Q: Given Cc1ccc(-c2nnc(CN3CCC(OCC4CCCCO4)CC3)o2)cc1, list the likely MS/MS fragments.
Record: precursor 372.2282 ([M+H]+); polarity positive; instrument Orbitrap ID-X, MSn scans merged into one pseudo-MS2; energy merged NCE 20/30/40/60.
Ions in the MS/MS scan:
- Dominant: 212.165 81.070 98.096
- Intermediate: 99.080 43.018 96.081 55.054 169.122 372.228 42.034 79.054 112.112
